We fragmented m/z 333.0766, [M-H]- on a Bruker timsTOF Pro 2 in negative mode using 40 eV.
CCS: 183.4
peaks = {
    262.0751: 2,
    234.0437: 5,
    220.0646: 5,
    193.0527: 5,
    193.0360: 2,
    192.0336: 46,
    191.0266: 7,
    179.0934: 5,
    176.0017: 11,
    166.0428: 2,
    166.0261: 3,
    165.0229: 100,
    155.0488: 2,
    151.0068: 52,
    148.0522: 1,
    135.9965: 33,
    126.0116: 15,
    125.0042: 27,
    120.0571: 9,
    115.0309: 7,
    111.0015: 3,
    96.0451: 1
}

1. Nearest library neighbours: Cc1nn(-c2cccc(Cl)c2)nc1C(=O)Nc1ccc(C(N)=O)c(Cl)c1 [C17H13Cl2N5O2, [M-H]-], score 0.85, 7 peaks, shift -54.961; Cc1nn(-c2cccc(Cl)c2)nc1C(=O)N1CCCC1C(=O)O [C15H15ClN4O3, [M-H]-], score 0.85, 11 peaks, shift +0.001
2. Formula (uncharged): C15H15ClN4O3
3. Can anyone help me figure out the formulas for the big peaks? 234.0437 C11H9ClN3O-, 192.0336 C9H7ClN3-, 176.0017 C8H3ClN3-
4. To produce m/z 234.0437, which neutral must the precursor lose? C4H5NO2
5. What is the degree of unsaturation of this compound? 10
6. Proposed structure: C(=O)(O)CN(C(=O)c1nn(-c2cccc(Cl)c2)nc1C)C1CC1
